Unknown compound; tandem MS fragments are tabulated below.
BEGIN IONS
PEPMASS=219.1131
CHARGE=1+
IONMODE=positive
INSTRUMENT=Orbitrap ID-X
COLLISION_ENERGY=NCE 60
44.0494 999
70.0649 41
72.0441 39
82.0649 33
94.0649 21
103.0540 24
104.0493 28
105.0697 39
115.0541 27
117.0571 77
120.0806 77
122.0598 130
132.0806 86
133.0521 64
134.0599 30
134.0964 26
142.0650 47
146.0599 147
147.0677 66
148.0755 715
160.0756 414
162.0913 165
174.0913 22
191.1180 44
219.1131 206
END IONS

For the [M+H]+ case the neutral comes to 219.1131 - 1.0073 = 218.1058 Da.
Tolerance 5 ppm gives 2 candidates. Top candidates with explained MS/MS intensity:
C12H14N2O2 +1.4 ppm, 100%
C9H15FN2O3 -3.9 ppm, 34%
The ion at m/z 160.0756 discriminates the candidates: C12H14N2O2 gives C10H10NO+, while C9H15FN2O3 offers no subformula.
Top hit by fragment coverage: C12H14N2O2 [+1.4 ppm, RDBE 7]
Taking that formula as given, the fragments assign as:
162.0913 C10H12NO+, loss of C2H3NO
160.0756 C10H10NO+, loss of C2H5NO
148.0755 C9H10NO+, loss of C3H5NO
146.0599 C9H8NO+, loss of C3H7NO
44.0494 C2H6N+, loss of C10H9NO2
Pieces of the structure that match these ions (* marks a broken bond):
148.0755 *C1CC(*)c2cccc(=O)n2C1
146.0599 *C1CC(*)c2cccc(=O)n2C1
Superclass/class: Alkaloids and derivatives / Lupin alkaloids
Solution: N-Formylcytisine (C12H14N2O2), SMILES O=CN1CC2CC(C1)c1cccc(=O)n1C2.
